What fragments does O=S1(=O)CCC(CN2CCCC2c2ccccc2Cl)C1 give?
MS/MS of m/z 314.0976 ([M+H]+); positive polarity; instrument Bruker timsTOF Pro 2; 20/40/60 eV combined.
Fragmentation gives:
115.055(12%)
125.016(21%)
128.062(12%)
129.070(36%)
130.078(43%)
133.032(11%)
165.047(32%)
314.098(100%)
CCS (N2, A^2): 165.7
